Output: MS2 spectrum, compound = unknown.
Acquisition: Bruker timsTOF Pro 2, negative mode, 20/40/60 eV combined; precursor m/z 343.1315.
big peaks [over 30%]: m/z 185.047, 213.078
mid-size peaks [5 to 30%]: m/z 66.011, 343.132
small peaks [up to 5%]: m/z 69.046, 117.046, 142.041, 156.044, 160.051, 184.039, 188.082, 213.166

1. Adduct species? [M-H]-
2. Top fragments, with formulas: 213.078 C11H9N4O-; 185.047 C9H5N4O-
3. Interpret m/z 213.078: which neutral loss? C8H6N2
4. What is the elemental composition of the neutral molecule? C19H16N6O
5. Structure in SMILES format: c1cc(NCc2nnc3n(CC)c(=O)c4ccccc4n23)ccc1C#N
